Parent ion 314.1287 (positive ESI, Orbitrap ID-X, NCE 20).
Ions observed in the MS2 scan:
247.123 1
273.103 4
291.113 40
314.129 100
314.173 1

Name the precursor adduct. [M+H]+
Monoisotopic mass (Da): 313.1215
Proposed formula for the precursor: C20H16N3O+
Neutral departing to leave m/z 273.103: C2H3N
Elemental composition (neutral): C20H15N3O
Proposed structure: N#CCC(=O)c1nn(-c2ccccc2)c2c1CCc1ccccc1-2
